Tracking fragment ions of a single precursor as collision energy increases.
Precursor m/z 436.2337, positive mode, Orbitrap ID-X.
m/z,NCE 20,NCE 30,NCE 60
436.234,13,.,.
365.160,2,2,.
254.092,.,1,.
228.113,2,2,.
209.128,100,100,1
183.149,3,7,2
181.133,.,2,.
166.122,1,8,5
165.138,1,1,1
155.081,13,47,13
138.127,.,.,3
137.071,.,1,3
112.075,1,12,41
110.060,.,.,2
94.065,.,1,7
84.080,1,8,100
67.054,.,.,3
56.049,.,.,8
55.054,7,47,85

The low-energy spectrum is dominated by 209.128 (C11H17N2O2+), the high-energy spectrum by 84.080 (C5H10N+).
Adduct	[M+H]+
Fragments	209.128 C11H17N2O2+; 155.081 C7H11N2O2+; 112.075 C6H10NO+; 84.080 C5H10N+; 55.054 C4H7+
Formula	C24H29N5O3
Smiles	O=C(Nc1ccccc1)Nc1ccc(NC(=O)N2CCCC(C(=O)NCC3CC3)C2)cc1
Name	N3-(CYCLOPROPYLMETHYL)-N1-{4-[(PHENYLCARBAMOYL)AMINO]PHENYL}PIPERIDINE-1,3-DICARBOXAMIDE
